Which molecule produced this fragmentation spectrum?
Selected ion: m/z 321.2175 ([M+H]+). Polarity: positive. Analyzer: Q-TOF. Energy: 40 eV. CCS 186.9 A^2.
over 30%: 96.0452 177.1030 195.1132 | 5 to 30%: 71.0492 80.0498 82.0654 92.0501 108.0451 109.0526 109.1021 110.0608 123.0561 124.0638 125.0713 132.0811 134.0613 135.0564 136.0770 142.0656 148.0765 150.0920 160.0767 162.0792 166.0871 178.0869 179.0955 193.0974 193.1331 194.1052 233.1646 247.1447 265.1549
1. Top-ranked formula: C18H28N2O3
2. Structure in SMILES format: CC1(C)CC(NCc2ccnc(OC3CCOC3)c2)C(C)(C)O1
3. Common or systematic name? 2,2,5,5-tetramethyl-N-{[2-(oxolan-3-yloxy)pyridin-4-yl]methyl}oxolan-3-amine
